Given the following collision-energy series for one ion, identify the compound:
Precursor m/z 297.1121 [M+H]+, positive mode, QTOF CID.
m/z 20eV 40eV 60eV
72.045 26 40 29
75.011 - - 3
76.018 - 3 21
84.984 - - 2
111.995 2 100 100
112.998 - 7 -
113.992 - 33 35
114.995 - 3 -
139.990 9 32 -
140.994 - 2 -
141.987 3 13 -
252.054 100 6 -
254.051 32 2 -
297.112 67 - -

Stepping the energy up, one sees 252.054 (C11H11ClN3O2+) lose its lead to 111.995 (C5H3ClN+).
Fragment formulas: 252.054 C11H11ClN3O2+; 139.990 C6H3ClNO+; 111.995 C5H3ClN+; 76.018 C5H2N+; 72.045 C3H6NO+
Molecular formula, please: C13H17ClN4O2
Assigned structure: CN(C)C(=O)N1CCN(C(=O)c2cc(Cl)ccn2)CC1
